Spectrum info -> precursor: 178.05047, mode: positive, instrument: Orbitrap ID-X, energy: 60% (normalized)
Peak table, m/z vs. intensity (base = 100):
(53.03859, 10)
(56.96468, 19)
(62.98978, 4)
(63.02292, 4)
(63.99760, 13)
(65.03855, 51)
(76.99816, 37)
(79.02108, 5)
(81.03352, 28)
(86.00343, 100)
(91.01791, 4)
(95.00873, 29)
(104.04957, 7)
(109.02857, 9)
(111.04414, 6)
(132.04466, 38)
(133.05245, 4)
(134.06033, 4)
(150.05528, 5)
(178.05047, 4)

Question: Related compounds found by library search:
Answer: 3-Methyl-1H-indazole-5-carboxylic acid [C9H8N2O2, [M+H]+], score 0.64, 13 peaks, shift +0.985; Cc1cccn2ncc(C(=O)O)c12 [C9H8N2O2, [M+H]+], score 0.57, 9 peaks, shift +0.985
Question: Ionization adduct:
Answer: [M+H]+
Question: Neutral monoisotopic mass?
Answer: 177.0426
Question: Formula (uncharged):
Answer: C9H7NO3
Question: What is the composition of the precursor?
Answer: C9H8NO3+
Question: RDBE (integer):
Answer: 7
Question: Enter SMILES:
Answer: n1c(C)oc2ccc(C(=O)O)cc12
